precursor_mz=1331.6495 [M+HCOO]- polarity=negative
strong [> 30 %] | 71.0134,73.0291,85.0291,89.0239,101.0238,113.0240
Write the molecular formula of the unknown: C60H102O29
How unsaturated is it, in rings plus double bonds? 10
Chemical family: Steroidal glycosides
NP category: Terpenoids; Triterpenoids; Cucurbitane triterpenoids
Best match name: Mogroside V
Suggested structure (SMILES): CC(CCC(OC1OC(COC2OC(CO)C(O)C(O)C2O)C(O)C(O)C1OC1OC(CO)C(O)C(O)C1O)C(C)(C)O)C1CCC2(C)C3CC=C4C(CCC(OC5OC(COC6OC(CO)C(O)C(O)C6O)C(O)C(O)C5O)C4(C)C)C3(C)C(O)CC12C
Instrument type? Orbitrap ID-X
Energy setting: 60% (normalized)
